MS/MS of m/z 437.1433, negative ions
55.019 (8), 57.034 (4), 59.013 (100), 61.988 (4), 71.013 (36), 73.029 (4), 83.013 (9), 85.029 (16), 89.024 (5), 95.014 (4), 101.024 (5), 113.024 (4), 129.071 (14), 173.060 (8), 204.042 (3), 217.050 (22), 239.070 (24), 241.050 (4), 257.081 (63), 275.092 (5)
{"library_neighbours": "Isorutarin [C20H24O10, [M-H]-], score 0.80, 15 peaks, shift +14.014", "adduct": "[M-H]-", "formula": "C21H26O10", "precursor_ion": "C21H25O10-", "fragments": "257.081 C15H13O4-, 71.013 C3H3O2-, 59.013 C2H3O2-", "class": "Benzopyrans / 1-benzopyrans", "np_class": "Polyketides > Chromanes > Chromones", "groups": "phenol, alcohol, glycoside, benzene ring", "smiles": "Cc1cc(=O)c2c(O)c3c(cc2o1)OC(C(C)(C)OC1OC(CO)C(O)C(O)C1O)C3", "name": "Monnieriside g", "instrument": "Orbitrap ID-X", "collision_energy": "60% (normalized)"}
